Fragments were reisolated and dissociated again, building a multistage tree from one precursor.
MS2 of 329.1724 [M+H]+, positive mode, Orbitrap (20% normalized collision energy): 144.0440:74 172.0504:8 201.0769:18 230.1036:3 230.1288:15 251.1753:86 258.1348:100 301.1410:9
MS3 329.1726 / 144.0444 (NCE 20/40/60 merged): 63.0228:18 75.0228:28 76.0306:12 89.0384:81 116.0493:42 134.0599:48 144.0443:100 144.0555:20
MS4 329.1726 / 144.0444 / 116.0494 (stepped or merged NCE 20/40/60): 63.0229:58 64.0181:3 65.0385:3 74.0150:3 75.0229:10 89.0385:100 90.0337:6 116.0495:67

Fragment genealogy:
C16H21N6O2+, minus C7H15N5O gives C9H6NO+, minus CO gives C8H6N+
Formula: C16H20N6O2
Smiles: CCNC(=O)N1CCN(C(=O)c2cccc(-n3ccnn3)c2)CC1
